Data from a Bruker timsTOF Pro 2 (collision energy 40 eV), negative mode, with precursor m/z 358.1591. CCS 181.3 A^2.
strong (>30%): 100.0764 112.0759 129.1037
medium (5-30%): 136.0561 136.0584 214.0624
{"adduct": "[M+HCOO]-", "formula": "C15H21F2N3O2", "precursor_ion": "C16H22F2N3O4-", "fragments": "129.1037 C6H13N2O-; 112.0759 C6H10NO-; 100.0764 C5H10NO-", "name": "3-({[2-(2,4-difluorophenyl)ethyl]carbamoyl}amino)-N-(propan-2-yl)propanamide", "smiles": "CC(C)NC(=O)CCNC(=O)NCCc1ccc(F)cc1F"}
